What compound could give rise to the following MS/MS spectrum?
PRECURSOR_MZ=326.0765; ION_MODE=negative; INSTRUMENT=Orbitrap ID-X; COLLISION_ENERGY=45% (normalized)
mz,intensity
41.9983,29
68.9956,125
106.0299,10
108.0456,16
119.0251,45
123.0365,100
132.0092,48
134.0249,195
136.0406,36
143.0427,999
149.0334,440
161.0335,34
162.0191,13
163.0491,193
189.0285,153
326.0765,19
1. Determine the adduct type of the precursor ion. [M-H]-
2. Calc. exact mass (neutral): 327.0831
3. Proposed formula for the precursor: C14H11F3N3O3-
4. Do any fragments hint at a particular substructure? 41.9983 = cyanate
5. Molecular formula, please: C14H12F3N3O3
6. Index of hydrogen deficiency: 9
7. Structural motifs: amide, benzene ring, pyrazole, trifluoromethyl
8. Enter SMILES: Cc1cc(C(F)(F)F)nn1CC(=O)Nc1ccc2c(c1)OCO2
